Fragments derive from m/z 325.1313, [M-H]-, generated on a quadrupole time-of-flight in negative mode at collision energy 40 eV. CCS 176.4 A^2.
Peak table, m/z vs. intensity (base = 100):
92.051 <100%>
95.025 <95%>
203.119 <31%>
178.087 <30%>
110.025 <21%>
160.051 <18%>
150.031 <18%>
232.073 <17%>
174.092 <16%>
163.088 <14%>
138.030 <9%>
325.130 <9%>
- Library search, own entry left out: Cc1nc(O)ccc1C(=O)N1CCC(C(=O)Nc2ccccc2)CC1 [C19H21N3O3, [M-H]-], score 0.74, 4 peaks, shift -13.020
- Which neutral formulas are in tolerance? C17H18N4O3 (+2.1 ppm), C14H25ClF2N2S (-2.8 ppm), C11H19N8O2P (+5.3 ppm), C7H19ClF4N8 (+8.7 ppm), C11H23ClN4O5 (+8.8 ppm); 45 CHNOPSFCl formulas within 10 ppm
- Identify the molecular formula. C17H18N4O3
- Which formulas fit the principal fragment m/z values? 203.119 C12H15N2O-, 95.025 C4H3N2O-, 92.051 C6H6N-
- Please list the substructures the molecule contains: amide; benzene ring; piperidine
- Structure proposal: O=C(Nc1ccccc1)C1CCCN(C(=O)c2ccc(=O)[nH]n2)C1
- Which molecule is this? 1-(6-oxo-1,6-dihydropyridazine-3-carbonyl)-N-phenylpiperidine-3-carboxamide
